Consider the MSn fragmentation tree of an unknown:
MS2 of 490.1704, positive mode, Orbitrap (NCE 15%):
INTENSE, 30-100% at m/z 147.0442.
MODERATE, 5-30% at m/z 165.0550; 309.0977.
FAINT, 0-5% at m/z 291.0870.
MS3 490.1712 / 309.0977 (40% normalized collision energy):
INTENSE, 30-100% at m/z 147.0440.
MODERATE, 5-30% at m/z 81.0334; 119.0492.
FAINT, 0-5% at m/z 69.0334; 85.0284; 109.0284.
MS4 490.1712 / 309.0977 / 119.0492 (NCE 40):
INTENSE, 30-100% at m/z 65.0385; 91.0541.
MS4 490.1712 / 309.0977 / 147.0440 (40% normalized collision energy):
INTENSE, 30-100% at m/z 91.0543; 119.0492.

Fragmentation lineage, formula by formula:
C24H28NO10+, minus C9H11NO3 gives C15H17O7+, minus C7H10O6 gives C8H7O+
C24H28NO10+, minus C9H11NO3 gives C15H17O7+, minus C6H10O5 gives C9H7O2+
1. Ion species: [M+NH4]+
2. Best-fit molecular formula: C24H24O10
3. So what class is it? Lipids and lipid-like molecules > Fatty Acyls > Fatty acyl glycosides
4. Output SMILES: O=C(C=Cc1ccc(O)cc1)OCC1OC(OC(=Cc2ccccc2)C(=O)O)C(O)C(O)C1O
